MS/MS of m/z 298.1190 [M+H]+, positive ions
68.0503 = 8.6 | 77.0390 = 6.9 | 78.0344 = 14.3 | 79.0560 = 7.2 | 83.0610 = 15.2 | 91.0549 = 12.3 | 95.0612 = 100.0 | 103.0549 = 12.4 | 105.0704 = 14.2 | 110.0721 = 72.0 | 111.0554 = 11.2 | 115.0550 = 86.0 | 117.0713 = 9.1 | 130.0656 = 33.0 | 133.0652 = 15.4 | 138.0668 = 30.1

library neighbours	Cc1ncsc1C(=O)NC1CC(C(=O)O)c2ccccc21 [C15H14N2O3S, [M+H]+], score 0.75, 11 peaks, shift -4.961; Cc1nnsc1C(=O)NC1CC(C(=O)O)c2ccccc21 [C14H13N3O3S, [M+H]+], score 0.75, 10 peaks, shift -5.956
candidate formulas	C16H15N3O3 (+1.3 ppm), C11H18F3N3OS (-1.8 ppm), C10H20ClN3O5 (+8.7 ppm), C11H21F2N3S2 (-9.3 ppm); 32 CHNOPSFCl formulas within 10 ppm
formula	C16H15N3O3
precursor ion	C16H16N3O3+
smiles	Cc1cc(C(=O)NC2CC(C(=O)O)c3ccccc32)ncn1
instrument	Bruker timsTOF Pro 2
collision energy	60 eV
ccs	175.0
